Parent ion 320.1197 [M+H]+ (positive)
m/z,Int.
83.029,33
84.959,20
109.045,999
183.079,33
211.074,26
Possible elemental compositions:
C8H19F2N5O4S (-0.5 ppm), C19H14FN3O (+1.0 ppm), C8H17ClF3N7O (-3.4 ppm); 28 CHNOPSFCl formulas within 5 ppm
Deduce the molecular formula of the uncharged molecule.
C19H14FN3O
Give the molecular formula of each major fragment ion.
183.079 C11H9N3+; 109.045 C7H6F+
Which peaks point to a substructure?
109.045 = fluorobenzyl
Double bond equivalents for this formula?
14
Can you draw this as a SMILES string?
O=c1c2cc(-c3ccccc3)nn2ccn1Cc1ccccc1F
Instrument:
Orbitrap ID-X
Collision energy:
NCE 60
